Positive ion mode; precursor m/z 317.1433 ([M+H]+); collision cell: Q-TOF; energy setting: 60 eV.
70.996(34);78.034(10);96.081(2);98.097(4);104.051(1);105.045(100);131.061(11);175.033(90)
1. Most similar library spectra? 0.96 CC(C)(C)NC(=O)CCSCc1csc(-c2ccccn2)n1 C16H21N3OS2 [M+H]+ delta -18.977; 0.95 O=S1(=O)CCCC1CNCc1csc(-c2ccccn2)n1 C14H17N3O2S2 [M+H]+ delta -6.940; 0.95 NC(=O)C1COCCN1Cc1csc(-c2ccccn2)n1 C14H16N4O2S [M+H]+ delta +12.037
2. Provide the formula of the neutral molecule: C16H20N4OS
3. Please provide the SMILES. CC1(C(N)=O)CCCCN1Cc1csc(-c2ccccn2)n1
4. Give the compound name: 2-methyl-1-{[2-(pyridin-2-yl)-1,3-thiazol-4-yl]methyl}piperidine-2-carboxamide
